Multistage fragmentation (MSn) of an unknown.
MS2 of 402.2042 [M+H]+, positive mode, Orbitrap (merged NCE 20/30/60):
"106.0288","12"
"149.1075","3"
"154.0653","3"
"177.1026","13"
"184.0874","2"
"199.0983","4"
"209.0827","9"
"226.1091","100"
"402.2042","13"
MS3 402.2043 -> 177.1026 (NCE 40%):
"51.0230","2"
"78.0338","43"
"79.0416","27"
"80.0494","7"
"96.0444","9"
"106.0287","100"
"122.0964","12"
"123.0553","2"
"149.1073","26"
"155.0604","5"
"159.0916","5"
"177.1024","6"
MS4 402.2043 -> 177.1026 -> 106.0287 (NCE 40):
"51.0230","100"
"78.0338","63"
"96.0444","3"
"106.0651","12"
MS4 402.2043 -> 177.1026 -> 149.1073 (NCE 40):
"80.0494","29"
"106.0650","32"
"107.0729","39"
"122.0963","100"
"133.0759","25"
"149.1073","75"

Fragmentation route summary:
C22H24N7O+ -(C12H11N5)-> C10H13N2O+ -(C4H9N)-> C6H4NO+
C22H24N7O+ -(C12H11N5)-> C10H13N2O+ -(CO)-> C9H13N2+
Q: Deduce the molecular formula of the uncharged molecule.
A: C22H23N7O
Q: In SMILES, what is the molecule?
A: N(CC(C)(C)n1nc(-c2ccc(C)cc2)c2c(N)ncnc21)C(=O)c1ccncc1
